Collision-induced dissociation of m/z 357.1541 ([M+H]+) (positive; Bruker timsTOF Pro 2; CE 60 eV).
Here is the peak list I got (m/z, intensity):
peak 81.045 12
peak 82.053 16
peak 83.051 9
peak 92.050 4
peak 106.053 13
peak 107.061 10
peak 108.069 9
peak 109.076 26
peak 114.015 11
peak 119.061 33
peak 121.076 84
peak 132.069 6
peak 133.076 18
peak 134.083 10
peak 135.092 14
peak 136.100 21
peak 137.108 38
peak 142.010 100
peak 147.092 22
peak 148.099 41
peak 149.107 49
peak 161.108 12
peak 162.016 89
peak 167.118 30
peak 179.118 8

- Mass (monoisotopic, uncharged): 356.1460
- Formula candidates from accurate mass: C19H21FN4S (-0.8 ppm), C16H19F3N4O2 (+2.3 ppm), C10H21FN6O7 (+3.5 ppm), C13H23ClF6N2 (+4.0 ppm), C14H27F2N2O2PS (-8.6 ppm); 73 CHNOPSFCl formulas within 10 ppm
- What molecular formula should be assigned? C16H19F3N4O2
- Which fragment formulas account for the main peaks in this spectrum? 162.016 C6H3F3NO+; 149.107 C9H13N2+; 148.099 C9H12N2+; 142.010 C6H2F2NO+; 121.076 C7H9N2+
- Structural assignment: CCn1ccnc1C1OCCC1CNC(=O)c1c[nH]c(C(F)(F)F)c1
